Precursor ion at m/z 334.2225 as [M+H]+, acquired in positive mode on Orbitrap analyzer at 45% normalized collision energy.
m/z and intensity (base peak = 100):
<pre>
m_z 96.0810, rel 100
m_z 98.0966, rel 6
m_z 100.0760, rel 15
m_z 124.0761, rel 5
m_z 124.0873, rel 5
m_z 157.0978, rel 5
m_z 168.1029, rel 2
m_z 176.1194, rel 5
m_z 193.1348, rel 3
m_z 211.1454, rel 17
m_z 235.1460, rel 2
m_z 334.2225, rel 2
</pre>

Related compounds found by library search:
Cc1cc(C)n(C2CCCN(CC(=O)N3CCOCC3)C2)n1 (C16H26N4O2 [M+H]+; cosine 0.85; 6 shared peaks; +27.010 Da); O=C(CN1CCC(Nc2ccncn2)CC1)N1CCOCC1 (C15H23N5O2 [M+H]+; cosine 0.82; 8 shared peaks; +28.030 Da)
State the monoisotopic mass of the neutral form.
333.2165
Elemental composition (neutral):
C17H27N5O2
Diagnostic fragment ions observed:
100.0760 = methylene-morpholinium
Connectivity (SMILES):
Cc1cc(N(C)C2CCN(CC(=O)N3CCOCC3)CC2)ncn1
